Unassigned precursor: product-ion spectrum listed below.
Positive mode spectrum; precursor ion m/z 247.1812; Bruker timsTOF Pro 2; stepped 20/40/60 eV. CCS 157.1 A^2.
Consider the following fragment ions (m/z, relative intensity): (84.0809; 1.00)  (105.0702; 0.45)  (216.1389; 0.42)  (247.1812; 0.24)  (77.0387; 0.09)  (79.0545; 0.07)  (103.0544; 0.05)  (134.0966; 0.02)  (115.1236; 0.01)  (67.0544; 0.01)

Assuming [M+H]+, what neutral mass results? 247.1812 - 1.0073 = 246.1739 Da.
Against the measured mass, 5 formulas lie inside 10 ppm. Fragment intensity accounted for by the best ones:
C12H23FN2O2 -1.8 ppm, 48%
C15H22N2O +2.9 ppm, 100%
C13H27O2P -3.8 ppm, 1%
C8H19FN8 +9.2 ppm, 53%
C15H22N2O was retained as the molecular formula: +2.9 ppm, RDBE 6, best fragment agreement.
Candidate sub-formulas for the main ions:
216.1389 C14H18NO+, loss of methylamine (CH5N)
105.0702 C8H9+, loss of C7H14N2O
103.0544 C8H7+, loss of C7H16N2O
84.0809 C5H10N+, loss of C10H13NO; tetrahydropyridinium (piperidine type)
79.0545 C6H7+, loss of C9H16N2O
77.0387 C6H5+, loss of C9H18N2O; phenyl
Fragments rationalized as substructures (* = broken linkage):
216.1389 *C1CCCN(C(=O)Cc2ccc(C)cc2)C1
105.0702 *Cc1ccc(C)cc1
103.0544 *Cc1ccc(C)cc1
79.0545 *c1ccc(*)cc1
Conclusion: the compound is N1(C(=O)Cc2ccc(C)cc2)CCCC(NC)C1, formula C15H22N2O.
